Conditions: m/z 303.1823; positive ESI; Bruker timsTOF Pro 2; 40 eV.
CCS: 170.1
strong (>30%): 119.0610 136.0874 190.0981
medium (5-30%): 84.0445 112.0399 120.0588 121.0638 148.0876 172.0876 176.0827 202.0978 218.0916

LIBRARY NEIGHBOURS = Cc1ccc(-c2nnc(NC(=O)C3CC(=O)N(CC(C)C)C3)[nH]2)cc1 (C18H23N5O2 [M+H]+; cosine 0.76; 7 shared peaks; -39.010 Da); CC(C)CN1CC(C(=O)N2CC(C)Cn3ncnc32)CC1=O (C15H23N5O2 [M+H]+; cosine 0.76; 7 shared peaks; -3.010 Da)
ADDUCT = [M+H]+
NEUTRAL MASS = 302.1743
FORMULA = C16H22N4O2
PRECURSOR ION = C16H23N4O2+
SMILES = CC(C)(C)N1CC(C(=O)Nc2nccnc2C2CC2)CC1=O
